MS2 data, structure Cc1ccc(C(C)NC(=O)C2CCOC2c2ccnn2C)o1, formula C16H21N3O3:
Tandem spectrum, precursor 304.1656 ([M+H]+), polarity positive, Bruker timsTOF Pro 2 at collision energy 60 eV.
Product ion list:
<pre>
peak 69.034 / 10
peak 77.039 / 19
peak 79.055 / 39
peak 80.050 / 13
peak 81.070 / 27
peak 83.061 / 58
peak 91.055 / 18
peak 93.058 / 14
peak 94.065 / 21
peak 95.061 / 44
peak 106.066 / 12
peak 107.061 / 14
peak 109.065 / 100
peak 119.061 / 12
peak 120.068 / 10
peak 121.077 / 25
peak 122.085 / 24
peak 123.092 / 17
peak 135.092 / 15
peak 153.103 / 11
</pre>
